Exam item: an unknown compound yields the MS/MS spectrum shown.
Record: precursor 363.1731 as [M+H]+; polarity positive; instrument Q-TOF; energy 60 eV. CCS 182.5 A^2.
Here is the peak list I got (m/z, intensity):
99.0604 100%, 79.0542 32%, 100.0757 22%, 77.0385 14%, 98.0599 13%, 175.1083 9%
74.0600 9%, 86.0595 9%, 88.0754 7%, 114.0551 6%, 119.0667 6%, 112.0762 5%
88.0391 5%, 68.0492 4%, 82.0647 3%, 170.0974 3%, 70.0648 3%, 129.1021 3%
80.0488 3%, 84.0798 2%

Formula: C16H24F2N2O5
Groups: carboxylic acid, amide, morpholine
Smiles: CC(=O)N(CC(=O)O)CC1CN(C(=O)C2CCC(F)(F)CC2)CCO1
